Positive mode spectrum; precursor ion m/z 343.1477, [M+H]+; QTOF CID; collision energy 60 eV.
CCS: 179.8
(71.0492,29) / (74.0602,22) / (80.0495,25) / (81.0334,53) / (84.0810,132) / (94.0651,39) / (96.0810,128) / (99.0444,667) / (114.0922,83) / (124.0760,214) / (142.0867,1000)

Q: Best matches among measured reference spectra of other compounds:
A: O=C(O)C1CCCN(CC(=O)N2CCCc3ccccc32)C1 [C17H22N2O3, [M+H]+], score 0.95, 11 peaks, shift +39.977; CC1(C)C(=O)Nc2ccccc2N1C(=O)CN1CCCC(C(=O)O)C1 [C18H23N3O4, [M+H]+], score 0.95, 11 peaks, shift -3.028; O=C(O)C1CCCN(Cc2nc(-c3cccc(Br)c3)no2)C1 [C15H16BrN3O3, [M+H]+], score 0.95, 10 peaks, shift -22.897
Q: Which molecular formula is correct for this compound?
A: C16H20F2N2O4
Q: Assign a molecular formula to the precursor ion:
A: C16H21F2N2O4+
Q: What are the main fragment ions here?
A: 142.0867 C7H12NO2+; 124.0760 C7H10NO+; 99.0444 C5H7O2+; 96.0810 C6H10N+; 84.0810 C5H10N+
Q: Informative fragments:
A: 84.0810 = tetrahydropyridinium (piperidine type)
Q: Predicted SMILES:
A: Cc1ccc(OC(F)F)c(NC(=O)CN2CCCC(C(=O)O)C2)c1
